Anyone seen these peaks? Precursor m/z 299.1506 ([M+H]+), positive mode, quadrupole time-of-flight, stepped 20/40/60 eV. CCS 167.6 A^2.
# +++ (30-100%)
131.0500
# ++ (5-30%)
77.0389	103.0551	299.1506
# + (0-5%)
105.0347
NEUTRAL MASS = 298.1430
PRECURSOR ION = C16H19N4O2+
FRAGMENTS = 131.0500 C9H7O+, 103.0551 C8H7+, 77.0389 C6H5+
DIAGNOSTIC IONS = 77.0389 = phenyl
FORMULA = C16H18N4O2
RDBE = 10
GROUPS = tertiary amine, benzene ring, morpholine, furan
SMILES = Cn1cnnc1C1CN(Cc2cc3ccccc3o2)CCO1
